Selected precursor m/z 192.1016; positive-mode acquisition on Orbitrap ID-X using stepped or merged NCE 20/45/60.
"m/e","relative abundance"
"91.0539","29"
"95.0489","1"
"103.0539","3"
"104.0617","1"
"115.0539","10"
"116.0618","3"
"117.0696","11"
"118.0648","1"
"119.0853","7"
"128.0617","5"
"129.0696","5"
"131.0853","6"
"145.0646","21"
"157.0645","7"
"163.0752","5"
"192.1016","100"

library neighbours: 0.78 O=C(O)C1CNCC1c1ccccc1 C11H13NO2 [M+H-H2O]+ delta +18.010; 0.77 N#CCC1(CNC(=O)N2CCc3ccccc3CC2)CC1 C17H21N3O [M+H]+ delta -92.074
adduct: [M+H]+
formula: C11H13NO2
smiles: C1Cc2cc(C(=O)O)ccc2CCN1
